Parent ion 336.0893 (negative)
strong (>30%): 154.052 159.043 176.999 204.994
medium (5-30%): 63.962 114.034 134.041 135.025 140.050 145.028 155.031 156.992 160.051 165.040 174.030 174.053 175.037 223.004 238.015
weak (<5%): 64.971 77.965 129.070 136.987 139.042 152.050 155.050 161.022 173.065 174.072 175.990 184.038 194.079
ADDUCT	[M-H]-
FORMULA	C14H18F3NO3S
FRAGMENTS	204.994 C8H4F3OS-; 176.999 C7H4F3S-; 160.051 C8H7F3-; 159.043 C8H6F3-; 63.962 O2S-
SMILES	Cc1cc(C(F)(F)F)ccc1S(=O)(=O)NC1CCCOCC1
INSTRUMENT	Bruker timsTOF Pro 2
COLLISION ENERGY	60 eV
CCS	170.6
